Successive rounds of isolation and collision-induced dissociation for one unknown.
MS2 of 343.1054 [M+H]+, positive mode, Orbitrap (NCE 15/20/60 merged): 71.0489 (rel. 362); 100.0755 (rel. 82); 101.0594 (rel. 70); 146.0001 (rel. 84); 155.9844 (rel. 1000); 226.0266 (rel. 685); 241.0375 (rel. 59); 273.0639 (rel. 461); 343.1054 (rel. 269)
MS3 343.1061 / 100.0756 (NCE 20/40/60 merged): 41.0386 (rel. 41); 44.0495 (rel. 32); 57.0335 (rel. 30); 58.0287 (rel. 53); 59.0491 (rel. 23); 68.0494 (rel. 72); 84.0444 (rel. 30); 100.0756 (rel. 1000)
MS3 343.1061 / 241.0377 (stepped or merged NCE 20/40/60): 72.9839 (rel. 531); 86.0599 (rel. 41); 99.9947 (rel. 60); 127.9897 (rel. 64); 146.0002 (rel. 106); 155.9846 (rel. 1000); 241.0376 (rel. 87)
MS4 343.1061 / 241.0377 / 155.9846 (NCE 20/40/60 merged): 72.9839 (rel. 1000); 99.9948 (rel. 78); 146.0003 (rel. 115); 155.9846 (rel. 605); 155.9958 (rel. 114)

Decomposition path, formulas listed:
C15H20ClN2O5+, minus C10H10ClNO4 gives C5H10NO+
C15H20ClN2O5+, minus C5H10O2 gives C10H10ClN2O3+, minus C4H7NO gives C6H3ClNO2+
Anyone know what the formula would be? C15H19ClN2O5
Translate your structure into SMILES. COC(=O)CCCNC(=O)c1cnc(OC2CCOC2)c(Cl)c1
